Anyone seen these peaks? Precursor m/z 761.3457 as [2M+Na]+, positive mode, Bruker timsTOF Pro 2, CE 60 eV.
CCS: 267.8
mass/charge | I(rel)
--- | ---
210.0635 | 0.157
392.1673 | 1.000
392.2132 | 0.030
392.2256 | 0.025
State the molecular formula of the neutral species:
C17H22F3N5O
